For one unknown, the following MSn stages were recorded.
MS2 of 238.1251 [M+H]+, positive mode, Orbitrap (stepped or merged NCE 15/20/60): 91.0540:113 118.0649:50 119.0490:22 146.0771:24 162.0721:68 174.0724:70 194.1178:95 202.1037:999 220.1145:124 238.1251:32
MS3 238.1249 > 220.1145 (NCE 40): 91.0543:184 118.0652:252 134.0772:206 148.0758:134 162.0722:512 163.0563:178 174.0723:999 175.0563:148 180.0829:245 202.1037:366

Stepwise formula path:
C11H17BNO4+ -(H2O)-> C11H15BNO3+
1. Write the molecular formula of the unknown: C11H16BNO4
2. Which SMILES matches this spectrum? c1ccc(OCCCO)c2c1C(CN)OB2O
3. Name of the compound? Epetraborole
